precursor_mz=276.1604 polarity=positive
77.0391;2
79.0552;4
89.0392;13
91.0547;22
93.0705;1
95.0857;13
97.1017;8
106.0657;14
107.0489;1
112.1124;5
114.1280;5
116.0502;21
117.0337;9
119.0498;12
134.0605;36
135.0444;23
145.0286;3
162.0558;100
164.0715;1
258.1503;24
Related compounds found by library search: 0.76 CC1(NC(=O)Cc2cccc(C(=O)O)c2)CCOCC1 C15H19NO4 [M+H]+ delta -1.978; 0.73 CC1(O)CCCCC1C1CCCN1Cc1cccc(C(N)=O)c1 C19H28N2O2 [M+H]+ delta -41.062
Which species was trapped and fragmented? [M+H]+
Empirical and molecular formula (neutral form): C16H21NO3
Precursor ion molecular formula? C16H22NO3+
Q: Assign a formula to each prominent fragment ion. 258.1503 C16H20NO2+; 162.0558 C9H8NO2+; 134.0605 C8H8NO+
Connectivity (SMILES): O=C(Cc1cccc(C(=O)O)c1)NCC1CCCCC1
Identify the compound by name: 3-{[(cyclohexylmethyl)carbamoyl]methyl}benzoic acid
Which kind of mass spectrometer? Bruker timsTOF Pro 2
Collision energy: 40 eV
